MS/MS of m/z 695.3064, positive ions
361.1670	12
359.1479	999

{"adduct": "[2M+Na]+", "formula": "C19H20N4O2", "instrument": "Bruker timsTOF Pro 2", "collision_energy": "stepped 20/40/60 eV", "ccs": "266.5"}
